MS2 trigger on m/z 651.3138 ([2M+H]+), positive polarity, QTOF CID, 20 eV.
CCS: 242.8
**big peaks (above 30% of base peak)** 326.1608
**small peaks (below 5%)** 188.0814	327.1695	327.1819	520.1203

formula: C17H19N5O2
fragments: 326.1608 C17H20N5O2+
groups: amide, benzene ring, morpholine, pyrazole
smiles: Cc1n[nH]c(C)c1C1COCCN1C(=O)c1cccc2cn[nH]c12
